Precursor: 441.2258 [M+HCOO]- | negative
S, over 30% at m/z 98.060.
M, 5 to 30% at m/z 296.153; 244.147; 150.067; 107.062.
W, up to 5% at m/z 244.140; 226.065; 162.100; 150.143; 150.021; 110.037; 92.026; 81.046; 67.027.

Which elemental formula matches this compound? C21H28N6O2. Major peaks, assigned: 296.153 C16H18N5O-; 244.147 C14H18N3O-; 150.067 C7H8N3O-; 107.062 C6H7N2-; 98.060 C5H8NO-. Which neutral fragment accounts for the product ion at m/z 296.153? C6H11NO3. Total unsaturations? 11. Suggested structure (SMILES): c1c(C(=O)N2CC(CNC(=O)C3(C)CC3)C(c3cncn3C)C2)cnn1C1CC1. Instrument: Bruker timsTOF Pro 2. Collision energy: 60 eV. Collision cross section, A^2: 219.2.
